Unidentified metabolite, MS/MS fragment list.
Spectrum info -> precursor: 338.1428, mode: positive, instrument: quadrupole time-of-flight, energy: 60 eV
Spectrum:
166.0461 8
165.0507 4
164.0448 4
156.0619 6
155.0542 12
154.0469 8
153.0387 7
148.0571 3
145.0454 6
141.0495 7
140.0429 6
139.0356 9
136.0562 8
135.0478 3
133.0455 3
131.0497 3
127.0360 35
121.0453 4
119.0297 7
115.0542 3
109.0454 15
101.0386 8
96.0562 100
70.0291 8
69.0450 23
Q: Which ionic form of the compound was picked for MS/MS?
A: [M+H]+
Q: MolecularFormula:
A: C15H17F2N5O2
Q: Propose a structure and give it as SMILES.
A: Cn1cnc(CNC(=O)N2CCOC(c3ccc(F)c(F)c3)C2)n1
